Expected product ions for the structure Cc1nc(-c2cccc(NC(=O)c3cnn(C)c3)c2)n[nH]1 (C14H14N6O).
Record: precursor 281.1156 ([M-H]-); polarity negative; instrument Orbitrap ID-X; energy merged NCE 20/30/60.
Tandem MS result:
41.9980 | 4 (CNO-) / 81.0455 | 15 (C4H5N2-) / 156.0561 | 4 (C9H6N3-) / 173.0831 | 25 (C9H9N4-) / 199.0625 | 74 (C10H7N4O-) / 281.1159 | 100 (C14H13N6O-)
